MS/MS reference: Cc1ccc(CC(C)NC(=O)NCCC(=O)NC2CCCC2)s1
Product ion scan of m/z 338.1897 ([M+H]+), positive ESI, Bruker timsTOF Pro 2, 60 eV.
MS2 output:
{"mz_array": [69.070,70.029,72.045,86.097,111.027,124.035,139.058,140.107], "intensity_array": [0.214,0.119,0.345,0.428,1.000,0.098,0.355,0.234], "assignment": ["C5H9+","C3H4NO+","C3H6NO+","C5H12N+","C6H7S+","C7H8S+","C8H11S+","C8H14NO+"]}
Ion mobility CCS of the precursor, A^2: 183.9
